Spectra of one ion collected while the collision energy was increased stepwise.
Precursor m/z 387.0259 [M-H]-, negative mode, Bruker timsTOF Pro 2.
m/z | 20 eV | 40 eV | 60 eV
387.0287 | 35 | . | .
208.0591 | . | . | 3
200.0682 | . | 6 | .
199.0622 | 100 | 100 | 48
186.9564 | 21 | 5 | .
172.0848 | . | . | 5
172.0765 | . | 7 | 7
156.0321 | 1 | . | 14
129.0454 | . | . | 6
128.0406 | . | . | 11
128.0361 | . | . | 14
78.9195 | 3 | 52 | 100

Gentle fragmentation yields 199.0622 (C10H7N4O-) as the main ion, while stronger fragmentation makes 78.9195 (Br-) the main ion.
{"fragments": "199.0622 C10H7N4O-, 186.9564 C7H5BrF-, 128.0361 C8H4N2-, 78.9195 Br-", "formula": "C17H14BrFN4O", "smiles": "Cc1n[nH]c(-c2ccc(NC(=O)Cc3cc(F)ccc3Br)cc2)n1", "name": "2-(2-bromo-5-fluorophenyl)-N-[4-(3-methyl-1H-1,2,4-triazol-5-yl)phenyl]acetamide"}
